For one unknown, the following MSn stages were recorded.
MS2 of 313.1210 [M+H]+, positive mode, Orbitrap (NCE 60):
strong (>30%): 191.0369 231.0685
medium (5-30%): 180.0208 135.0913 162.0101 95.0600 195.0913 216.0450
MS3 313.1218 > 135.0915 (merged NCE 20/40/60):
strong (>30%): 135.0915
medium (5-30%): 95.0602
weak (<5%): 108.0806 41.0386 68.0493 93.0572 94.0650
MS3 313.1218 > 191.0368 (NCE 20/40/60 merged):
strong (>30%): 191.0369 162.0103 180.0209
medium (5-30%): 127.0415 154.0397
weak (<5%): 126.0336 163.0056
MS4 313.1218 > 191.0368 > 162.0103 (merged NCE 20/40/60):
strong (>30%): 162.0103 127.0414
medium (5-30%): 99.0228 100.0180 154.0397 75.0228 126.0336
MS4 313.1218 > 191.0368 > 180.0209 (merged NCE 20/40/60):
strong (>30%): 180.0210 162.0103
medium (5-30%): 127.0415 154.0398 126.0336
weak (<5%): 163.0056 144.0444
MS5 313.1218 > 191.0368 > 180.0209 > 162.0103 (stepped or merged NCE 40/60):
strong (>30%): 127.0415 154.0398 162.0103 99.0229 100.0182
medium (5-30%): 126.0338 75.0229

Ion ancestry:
C17H18ClN4+ -(C9H7ClN2)-> C8H11N2+
C17H18ClN4+ -(C7H10N2)-> C10H8ClN2+ -(CH3N)-> C9H5ClN+
Question: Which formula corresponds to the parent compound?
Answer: C17H17ClN4
Question: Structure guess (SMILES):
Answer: Cc1cnn(CC2CN(c3ccc4cc(Cl)ccc4n3)C2)c1
